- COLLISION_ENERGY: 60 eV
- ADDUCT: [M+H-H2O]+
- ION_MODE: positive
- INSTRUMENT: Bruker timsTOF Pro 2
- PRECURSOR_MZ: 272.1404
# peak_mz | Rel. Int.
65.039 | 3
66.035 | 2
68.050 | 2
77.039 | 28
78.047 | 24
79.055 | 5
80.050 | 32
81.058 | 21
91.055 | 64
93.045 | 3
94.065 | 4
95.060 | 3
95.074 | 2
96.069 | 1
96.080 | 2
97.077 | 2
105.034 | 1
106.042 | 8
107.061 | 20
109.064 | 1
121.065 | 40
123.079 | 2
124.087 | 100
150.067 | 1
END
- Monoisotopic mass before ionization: 289.1426
- Molecular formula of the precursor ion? C15H18N3O2+
- What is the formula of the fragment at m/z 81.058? C5H7N+
- Neutral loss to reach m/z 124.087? C9H8O2
- Anyone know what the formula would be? C15H19N3O3
- How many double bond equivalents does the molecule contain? 8
- Output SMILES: Cn1cncc1C1CC1C(=O)NC1CC2CC2(C(=O)O)C1
